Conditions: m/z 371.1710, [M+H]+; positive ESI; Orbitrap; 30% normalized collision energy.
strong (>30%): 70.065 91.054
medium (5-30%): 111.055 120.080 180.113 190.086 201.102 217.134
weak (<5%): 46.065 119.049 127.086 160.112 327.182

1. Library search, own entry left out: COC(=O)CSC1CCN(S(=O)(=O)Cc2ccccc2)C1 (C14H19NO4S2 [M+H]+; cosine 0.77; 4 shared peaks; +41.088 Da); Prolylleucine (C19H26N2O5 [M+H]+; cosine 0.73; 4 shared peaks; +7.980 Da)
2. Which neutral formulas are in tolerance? C19H22N4O4 (-1.0 ppm), C10H24FN8O4P (-1.3 ppm), C14H31ClN4OS2 (+2.5 ppm); 39 CHNOPSFCl formulas within 5 ppm
3. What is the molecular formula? C19H22N4O4
4. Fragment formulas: 201.102 C12H13N2O+, 120.080 C8H10N+, 111.055 C5H7N2O+, 91.054 C7H7+, 70.065 C4H8N+
5. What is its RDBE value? 11
6. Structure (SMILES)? Cc1nccc(OC2CCN(C(=O)CNC(=O)OCc3ccccc3)C2)n1
7. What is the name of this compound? benzyl N-(2-{3-[(2-methylpyrimidin-4-yl)oxy]pyrrolidin-1-yl}-2-oxoethyl)carbamate
